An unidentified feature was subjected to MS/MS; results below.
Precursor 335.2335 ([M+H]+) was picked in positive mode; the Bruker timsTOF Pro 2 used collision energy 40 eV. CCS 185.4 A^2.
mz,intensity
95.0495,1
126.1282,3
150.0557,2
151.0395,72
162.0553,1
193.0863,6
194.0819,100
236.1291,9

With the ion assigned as [M+H]+, the free molecule has mass 335.2335 - 1.0073 = 334.2262.
formula_candidates=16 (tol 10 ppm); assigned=C19H30N2O3; error=+1.7 ppm; rdbe=6
Going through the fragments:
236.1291 C13H18NO3+, loss of C6H13N
194.0819 C10H12NO3+, loss of C9H19N
193.0863 C11H13O3+, loss of C8H18N2
151.0395 C8H7O3+, loss of C11H24N2
126.1282 C8H16N+, loss of C11H15NO3
Substructures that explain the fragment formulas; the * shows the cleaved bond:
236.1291 *CCNC(=O)c1ccc(OC)cc1OC(C)C
193.0863 *C(=O)c1ccc(OC)cc1OC(C)C
151.0395 *Oc1cc(OC)ccc1C(*)=O
126.1282 *CCN1CCCCC1C
Structure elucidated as COc1ccc(C(=O)NCCN2CCCCC2C)c(OC(C)C)c1; its formula is C19H30N2O3.
